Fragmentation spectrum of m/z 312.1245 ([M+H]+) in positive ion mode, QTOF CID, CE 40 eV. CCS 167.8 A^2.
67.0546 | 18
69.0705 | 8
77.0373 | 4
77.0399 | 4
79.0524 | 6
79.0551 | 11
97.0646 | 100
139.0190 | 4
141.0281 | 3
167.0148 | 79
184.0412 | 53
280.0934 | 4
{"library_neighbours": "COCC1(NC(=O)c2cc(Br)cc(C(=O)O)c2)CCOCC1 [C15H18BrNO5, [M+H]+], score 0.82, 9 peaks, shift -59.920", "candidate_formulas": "C11H14F5N5 (+0.9 ppm), C15H18FNO5 (+1.0 ppm), C13H18ClN5O2 (+7.5 ppm), C12H26NO2PS2 (+9.5 ppm), C11H14FN7O3 (+9.7 ppm); 40 CHNOPSFCl formulas within 10 ppm", "formula": "C15H18FNO5", "precursor_ion": "C15H19FNO5+", "fragments": "184.0412 C8H7FNO3+, 167.0148 C8H4FO3+, 97.0646 C6H9O+, 69.0705 C5H9+, 67.0546 C5H7+", "diagnostic_ions": "77.0373 = phenyl", "smiles": "COCC1(NC(=O)c2ccc(C(=O)O)cc2F)CCOCC1"}
